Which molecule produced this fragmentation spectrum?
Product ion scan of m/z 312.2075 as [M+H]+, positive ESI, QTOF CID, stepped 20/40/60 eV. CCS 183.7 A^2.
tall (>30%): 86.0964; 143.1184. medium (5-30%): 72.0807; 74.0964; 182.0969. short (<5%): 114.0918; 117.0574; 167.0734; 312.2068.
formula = C19H25N3O
smiles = CCN(CC)C(=O)CN1CC=C(c2c[nH]c3ccccc23)CC1
